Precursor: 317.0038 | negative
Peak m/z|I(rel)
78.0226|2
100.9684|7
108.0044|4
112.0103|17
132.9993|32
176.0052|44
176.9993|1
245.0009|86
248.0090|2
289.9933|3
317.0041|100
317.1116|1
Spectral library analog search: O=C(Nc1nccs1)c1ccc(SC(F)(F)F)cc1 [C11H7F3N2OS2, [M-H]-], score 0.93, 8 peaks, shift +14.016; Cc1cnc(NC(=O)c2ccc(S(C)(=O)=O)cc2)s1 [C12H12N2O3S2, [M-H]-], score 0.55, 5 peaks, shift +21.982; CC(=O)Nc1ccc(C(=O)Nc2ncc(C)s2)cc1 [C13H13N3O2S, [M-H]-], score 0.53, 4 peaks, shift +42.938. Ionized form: [M-H]-. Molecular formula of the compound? C12H9F3N2OS2. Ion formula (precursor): C12H8F3N2OS2-. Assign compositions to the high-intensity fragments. 132.9993 C7H3NS-; 112.0103 C4H4N2S-; 100.9684 CF3S-. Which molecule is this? N-(5-methyl-1,3-thiazol-2-yl)-4-[(trifluoromethyl)sulfanyl]benzamide. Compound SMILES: Cc1cnc(NC(=O)c2ccc(SC(F)(F)F)cc2)s1. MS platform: Bruker timsTOF Pro 2. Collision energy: stepped 20/40/60 eV. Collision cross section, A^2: 166.7.
